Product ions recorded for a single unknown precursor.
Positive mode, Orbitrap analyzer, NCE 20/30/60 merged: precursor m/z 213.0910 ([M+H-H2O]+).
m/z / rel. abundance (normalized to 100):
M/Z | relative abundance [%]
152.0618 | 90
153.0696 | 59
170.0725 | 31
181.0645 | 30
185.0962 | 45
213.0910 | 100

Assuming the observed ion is [M+H-H2O]+, M is 213.0910 + 17.0033 = 230.0943 Da.
9 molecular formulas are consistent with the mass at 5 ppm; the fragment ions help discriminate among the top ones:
C14H14O3 0.0 ppm, 100%
C5H16FN4O3P -0.5 ppm, 100%
C6H16ClFN4O2 -1.3 ppm, 42%
C8H15N4O2P +4.5 ppm, 71%
Rather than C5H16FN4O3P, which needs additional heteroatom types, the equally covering C14H14O3 is selected (0.0 ppm, RDBE 8).
MS2 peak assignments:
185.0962 C13H13O+, loss of carbon monoxide (CO)
181.0645 C13H9O+, loss of methanol (CH4O)
170.0725 C12H10O+, loss of C2H3O
153.0696 C12H9+, loss of C2H4O2
152.0618 C12H8+, loss of C2H5O2
Observed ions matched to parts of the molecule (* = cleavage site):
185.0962 *C=C(CC(*)C=Cc1ccccc1)OC
Any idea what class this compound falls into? Kavalactones
In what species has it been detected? Piper methysticum, Piper majusculum, Piper peltatum, Piper longum, among others
Matched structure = Kawain, C14H14O3, COC1=CC(=O)OC(C=Cc2ccccc2)C1
